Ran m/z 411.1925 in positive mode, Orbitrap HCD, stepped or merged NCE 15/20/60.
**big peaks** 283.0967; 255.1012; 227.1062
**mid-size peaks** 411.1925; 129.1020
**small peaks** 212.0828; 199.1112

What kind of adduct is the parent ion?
[M+H]+
Exact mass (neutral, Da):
410.1842
Which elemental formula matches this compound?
C23H26N2O5
What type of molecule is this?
Coumarins and derivatives / Furanocoumarins
2D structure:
C(N)(=O)C1CCN(C(=O)Cc2c(C)c3cc4c(C)c(C)oc4c(C)c3oc2=O)CC1
Common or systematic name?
1-[(2,3,5,9-tetramethyl-7-oxo-7H-furo[3,2-g]chromen-6-yl)acetyl]piperidine-4-carboxamide
